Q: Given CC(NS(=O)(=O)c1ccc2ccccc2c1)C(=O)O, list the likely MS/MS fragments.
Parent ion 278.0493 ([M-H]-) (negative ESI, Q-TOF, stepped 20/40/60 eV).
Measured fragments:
127.055 35
142.066 29
143.050 9
191.017 100
206.028 63
278.050 44
